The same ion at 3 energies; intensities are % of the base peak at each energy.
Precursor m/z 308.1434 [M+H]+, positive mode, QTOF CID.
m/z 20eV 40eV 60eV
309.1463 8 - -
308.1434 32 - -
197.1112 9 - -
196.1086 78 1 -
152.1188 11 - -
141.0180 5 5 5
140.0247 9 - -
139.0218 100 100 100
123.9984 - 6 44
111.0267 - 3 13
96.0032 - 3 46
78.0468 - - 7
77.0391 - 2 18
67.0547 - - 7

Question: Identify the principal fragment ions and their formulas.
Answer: 196.1086 C9H14N3O2+, 152.1188 C8H14N3+, 139.0218 C7H7OS+, 111.0267 C6H7S+, 96.0032 C5H4S+, 77.0391 C6H5+
Question: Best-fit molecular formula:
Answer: C15H21N3O2S
Question: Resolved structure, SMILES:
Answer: C1CN(C(=O)c2ccc(CC)s2)CCC1N1CCNC1=O
